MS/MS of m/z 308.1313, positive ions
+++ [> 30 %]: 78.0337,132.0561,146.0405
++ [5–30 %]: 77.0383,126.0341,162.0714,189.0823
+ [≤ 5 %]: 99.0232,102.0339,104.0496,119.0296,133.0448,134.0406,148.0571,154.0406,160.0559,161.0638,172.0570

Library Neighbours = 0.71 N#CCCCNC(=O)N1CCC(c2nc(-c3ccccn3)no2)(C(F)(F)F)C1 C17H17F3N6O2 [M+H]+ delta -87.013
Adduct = [M+H]+
Neutral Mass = 307.1233
Candidate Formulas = C14H15F2N5O (-1.4 ppm), C17H14FN5 (+2.3 ppm), C10H22N5O2PS (+2.7 ppm), C9H21N7OS2 (-2.9 ppm), C11H21F4NO2S (+3.6 ppm); 31 CHNOPSFCl formulas within 10 ppm
Formula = C17H14FN5
Smiles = c12cc(F)ccc1ccc(N(C)Cc1nnc3ccccn13)n2
Name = 7-fluoro-N-methyl-N-({[1,2,4]triazolo[4,3-a]pyridin-3-yl}methyl)quinolin-2-amine
Instrument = Bruker timsTOF Pro 2
Collision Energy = 60 eV
Ccs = 167.9
